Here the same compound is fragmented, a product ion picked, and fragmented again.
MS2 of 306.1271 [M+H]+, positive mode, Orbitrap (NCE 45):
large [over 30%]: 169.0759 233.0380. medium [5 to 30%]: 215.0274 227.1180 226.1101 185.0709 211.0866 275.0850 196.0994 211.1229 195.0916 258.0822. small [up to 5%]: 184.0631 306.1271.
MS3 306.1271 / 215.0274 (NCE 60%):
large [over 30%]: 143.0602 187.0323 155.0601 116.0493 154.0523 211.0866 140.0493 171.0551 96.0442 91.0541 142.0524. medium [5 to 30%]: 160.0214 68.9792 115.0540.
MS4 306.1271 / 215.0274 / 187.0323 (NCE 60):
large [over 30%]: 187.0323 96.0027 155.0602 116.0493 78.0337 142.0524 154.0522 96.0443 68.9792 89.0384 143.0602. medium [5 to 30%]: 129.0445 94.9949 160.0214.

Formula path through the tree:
C15H20N3O2S+, minus C4H13NO gives C11H7N2OS+, minus CO gives C10H7N2S+
Q: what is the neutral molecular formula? C15H19N3O2S. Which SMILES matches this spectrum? CNS(=O)(=O)c1cccnc1Nc1cccc(C(C)C)c1.
